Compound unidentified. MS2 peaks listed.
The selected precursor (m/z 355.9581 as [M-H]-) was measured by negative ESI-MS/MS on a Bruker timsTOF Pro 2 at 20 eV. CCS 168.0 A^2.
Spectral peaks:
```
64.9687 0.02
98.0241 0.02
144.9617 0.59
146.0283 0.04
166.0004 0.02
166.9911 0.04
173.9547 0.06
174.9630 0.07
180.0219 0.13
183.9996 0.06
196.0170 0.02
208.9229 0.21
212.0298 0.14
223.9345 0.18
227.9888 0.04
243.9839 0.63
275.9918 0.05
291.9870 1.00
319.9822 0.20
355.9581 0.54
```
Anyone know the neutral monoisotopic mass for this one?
356.9663
List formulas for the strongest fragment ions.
319.9822 C11H11ClNO4S2-, 291.9870 C10H11ClNO3S2-, 243.9839 C9H7ClNO3S-, 208.9229 C6H3Cl2O2S-, 144.9617 C6H3Cl2-
Neutral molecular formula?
C11H13Cl2NO4S2
Equivalents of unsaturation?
5
Substructures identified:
carboxylic acid, sulfonamide, thioether, benzene ring, aryl chloride
Can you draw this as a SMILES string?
CSCCC(NS(=O)(=O)c1c(Cl)cccc1Cl)C(=O)O
